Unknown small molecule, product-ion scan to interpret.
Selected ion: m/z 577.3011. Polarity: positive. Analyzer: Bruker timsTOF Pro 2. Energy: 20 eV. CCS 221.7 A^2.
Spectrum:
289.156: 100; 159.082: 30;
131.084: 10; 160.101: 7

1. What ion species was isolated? [2M+H]+
2. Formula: C16H20N2O3
3. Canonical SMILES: Cc1c(C(C)NC(=O)C2CC(O)CN2)oc2ccccc12
